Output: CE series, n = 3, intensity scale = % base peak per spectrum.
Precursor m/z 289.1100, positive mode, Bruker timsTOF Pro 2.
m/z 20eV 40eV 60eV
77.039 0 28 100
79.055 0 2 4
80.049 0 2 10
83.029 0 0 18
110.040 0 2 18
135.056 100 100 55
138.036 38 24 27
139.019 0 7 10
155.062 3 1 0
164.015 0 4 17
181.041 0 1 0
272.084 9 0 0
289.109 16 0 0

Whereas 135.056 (C7H7N2O+) is the most intense fragment under gentle conditions, 77.039 (C6H5+) prevails under harsh ones.
1. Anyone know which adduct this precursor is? [M+H]+
2. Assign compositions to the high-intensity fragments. 164.015 C8H3FNO2+; 138.036 C7H5FNO+; 135.056 C7H7N2O+; 110.040 C6H5FN+; 77.039 C6H5+
3. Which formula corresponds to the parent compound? C14H13FN4O2
4. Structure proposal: NC(=O)c1ccc(NC(=O)c2cc(C3CC3)[nH]n2)cc1F
5. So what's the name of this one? N-(4-carbamoyl-3-fluorophenyl)-5-cyclopropyl-1H-pyrazole-3-carboxamide
